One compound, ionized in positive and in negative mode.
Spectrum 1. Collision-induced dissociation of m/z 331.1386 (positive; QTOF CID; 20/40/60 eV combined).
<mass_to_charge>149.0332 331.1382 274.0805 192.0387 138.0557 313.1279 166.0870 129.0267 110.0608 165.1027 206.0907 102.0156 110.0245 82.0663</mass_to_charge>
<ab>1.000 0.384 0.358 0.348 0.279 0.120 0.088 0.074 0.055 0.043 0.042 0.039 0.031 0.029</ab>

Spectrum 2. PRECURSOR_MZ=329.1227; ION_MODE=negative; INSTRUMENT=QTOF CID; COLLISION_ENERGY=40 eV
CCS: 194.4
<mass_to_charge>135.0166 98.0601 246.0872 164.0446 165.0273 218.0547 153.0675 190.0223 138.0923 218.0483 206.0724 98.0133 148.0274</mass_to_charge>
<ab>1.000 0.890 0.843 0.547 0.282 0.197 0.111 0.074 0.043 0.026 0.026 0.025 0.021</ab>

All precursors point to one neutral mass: 330.1313 from 331.1386 as [M+H]+, 330.1300 from 329.1227 as [M-H]-.
Formula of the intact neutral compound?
C14H17F3N4O2
Annotated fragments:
from the [M+H]+ precursor, 313.1279 C14H16F3N4O+, 274.0805 C11H11F3N3O2+, 192.0387 C6H5F3N3O+, 149.0332 C5H4F3N2+, 138.0557 C7H8NO2+
Putative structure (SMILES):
O=C(NCc1nc(C(F)(F)F)c[nH]1)C1(C(=O)NC2CC2)CCC1
